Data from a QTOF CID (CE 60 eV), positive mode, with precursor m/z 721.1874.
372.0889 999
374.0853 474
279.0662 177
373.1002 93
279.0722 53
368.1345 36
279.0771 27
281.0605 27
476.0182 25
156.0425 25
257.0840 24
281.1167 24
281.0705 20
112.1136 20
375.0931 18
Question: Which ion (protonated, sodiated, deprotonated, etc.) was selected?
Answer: [2M+Na]+
Question: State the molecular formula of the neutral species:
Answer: C17H17ClFN3O2
Question: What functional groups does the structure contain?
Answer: amide; benzene ring; piperidine; aryl fluoride; aryl chloride
Question: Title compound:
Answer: N-(3-chloro-4-fluorophenyl)-1-(1H-pyrrole-2-carbonyl)piperidine-4-carboxamide
Question: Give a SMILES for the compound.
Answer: O=C(Nc1ccc(F)c(Cl)c1)C1CCN(C(=O)c2ccc[nH]2)CC1
